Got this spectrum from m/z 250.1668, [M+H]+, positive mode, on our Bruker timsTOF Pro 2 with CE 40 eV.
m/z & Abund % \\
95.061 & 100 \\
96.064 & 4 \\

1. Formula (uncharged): C12H19N5O
2. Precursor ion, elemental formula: C12H20N5O+
3. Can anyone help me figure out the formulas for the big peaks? 95.061 C5H7N2+
4. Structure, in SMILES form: CC(C)CCc1nnc(NCc2cnn(C)c2)o1
